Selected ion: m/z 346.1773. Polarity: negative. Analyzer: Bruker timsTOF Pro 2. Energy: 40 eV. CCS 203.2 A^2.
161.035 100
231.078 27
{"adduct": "[M-H]-", "candidate_formulas": "C18H25N3O4 (+0.2 ppm), C10H27ClFN7O3 (-0.6 ppm), C14H29N5OS2 (+9.3 ppm); 35 CHNOPSFCl formulas within 10 ppm", "formula": "C18H25N3O4", "fragments": "231.078 C12H11N2O3-; 161.035 C8H5N2O2-", "rdbe": "8", "smiles": "CN1C(=O)C(C)(C)COc2ccc(NC(=O)CN3CCOCC3)cc21"}
